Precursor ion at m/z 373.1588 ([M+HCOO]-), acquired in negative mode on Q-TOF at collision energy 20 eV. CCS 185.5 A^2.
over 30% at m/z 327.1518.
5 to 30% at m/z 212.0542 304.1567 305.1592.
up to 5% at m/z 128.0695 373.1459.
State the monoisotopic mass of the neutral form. 328.1598
What's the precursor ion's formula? C17H23F2N2O5-
Identify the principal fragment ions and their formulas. 327.1518 C16H21F2N2O3-, 212.0542 C10H8F2NO2-
Formula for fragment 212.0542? C10H8F2NO2-
Losses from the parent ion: CH2O2 (formic acid from the adduct) to 327.1518
Empirical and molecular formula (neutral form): C16H22F2N2O3
Degrees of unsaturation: 6
Detected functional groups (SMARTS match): urea, benzene ring, morpholine
Annotation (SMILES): CC1CN(C(=O)NCc2cccc(OCC(F)F)c2)CC(C)O1
